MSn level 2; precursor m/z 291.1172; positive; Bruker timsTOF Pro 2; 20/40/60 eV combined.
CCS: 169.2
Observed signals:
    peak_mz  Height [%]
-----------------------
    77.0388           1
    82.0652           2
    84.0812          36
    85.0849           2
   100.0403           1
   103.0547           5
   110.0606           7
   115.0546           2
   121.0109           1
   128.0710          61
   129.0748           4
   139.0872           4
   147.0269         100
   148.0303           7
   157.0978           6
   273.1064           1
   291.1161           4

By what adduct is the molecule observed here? [M+H]+. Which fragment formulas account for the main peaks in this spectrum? 157.0978 C7H13N2O2+; 147.0269 C9H7S+; 139.0872 C7H11N2O+; 128.0710 C6H10NO2+; 110.0606 C6H8NO+; 84.0812 C5H10N+. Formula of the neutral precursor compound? C15H18N2O2S. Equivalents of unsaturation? 8. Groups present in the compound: alcohol, urea, benzene ring, pyrrolidine, thiophene. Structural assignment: CC1(O)CCN(C(=O)NCc2cc3ccccc3s2)C1.
